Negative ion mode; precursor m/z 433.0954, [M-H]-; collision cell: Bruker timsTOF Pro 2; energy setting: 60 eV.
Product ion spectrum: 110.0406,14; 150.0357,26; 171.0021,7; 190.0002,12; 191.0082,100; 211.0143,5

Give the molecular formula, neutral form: C20H17F3N4O2S. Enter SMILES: CN(CC(=O)Nc1cccc(F)c1)CC(=O)Nc1nc(-c2cc(F)ccc2F)cs1.
